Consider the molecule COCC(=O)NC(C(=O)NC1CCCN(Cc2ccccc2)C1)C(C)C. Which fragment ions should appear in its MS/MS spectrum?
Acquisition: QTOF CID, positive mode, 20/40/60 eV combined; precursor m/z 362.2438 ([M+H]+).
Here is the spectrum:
- +++, 30-100%: 91.055 [C7H7+], 174.128 [C12H16N+], 362.245 [C20H32N3O3+]
- ++, 5-30%: 84.081 [C5H10N+], 144.103 [C7H14NO2+], 191.155 [C12H19N2+]
- +, 0-5%: 112.076 [C6H10NO+], 116.108 [C6H14NO+]
